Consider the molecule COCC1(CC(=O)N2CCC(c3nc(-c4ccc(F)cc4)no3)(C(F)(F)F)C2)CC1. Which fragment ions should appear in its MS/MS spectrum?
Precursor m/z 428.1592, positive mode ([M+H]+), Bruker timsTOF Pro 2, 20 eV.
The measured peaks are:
STRONG [above 30% of base peak]: 396.1336, 428.1598. MEDIUM [5-30%]: 99.0807, 163.0310, 302.0920, 328.0703. WEAK [below 5%]: 95.0491, 127.0759.
CCS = 197.1
